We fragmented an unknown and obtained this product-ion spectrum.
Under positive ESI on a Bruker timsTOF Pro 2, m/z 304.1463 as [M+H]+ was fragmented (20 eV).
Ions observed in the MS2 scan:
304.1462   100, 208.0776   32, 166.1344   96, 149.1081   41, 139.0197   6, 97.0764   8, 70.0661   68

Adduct [M+H]+ -> M = 304.1463 - 1.0073 = 303.1390 Da
Taking C16H18FN3O2 from the 27 candidates at 10 ppm (+2.4 ppm error, RDBE 9).
Product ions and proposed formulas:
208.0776 C11H11FNO2+, loss of C5H8N2
166.1344 C9H16N3+, loss of C7H3FO2
139.0197 C7H4FO2+, loss of C9H15N3
97.0764 C5H9N2+, loss of C11H10FNO2
70.0661 C4H8N+, loss of C12H11FN2O2; pyrrolinium (proline/pyrrolidine immonium)
Conclusion: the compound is c1(C2CCCN2C(=O)c2c(O)cccc2F)cnn(C)c1C, formula C16H18FN3O2.
A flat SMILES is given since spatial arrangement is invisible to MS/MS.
